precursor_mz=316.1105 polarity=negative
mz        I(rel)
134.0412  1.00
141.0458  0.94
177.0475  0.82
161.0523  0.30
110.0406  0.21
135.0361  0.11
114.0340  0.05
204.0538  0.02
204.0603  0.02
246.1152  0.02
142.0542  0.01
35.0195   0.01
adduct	[M-H]-
formula	C16H16FN3O3
precursor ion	C16H15FN3O3-
smiles	O=C(O)CC(NC(=O)c1cnn(-c2ccccc2F)c1)C1CC1
instrument	Bruker timsTOF Pro 2
collision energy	40 eV
ccs	184.7
